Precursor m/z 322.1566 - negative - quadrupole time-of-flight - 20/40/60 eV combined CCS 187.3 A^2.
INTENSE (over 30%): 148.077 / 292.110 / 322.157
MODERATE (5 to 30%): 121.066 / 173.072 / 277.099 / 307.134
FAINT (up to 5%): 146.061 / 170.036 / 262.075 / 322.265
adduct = [M-H]-
formula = C19H21N3O2
smiles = COc1c(C)cc(CN(C)c2nc3ccccc3c(=O)[nH]2)cc1C
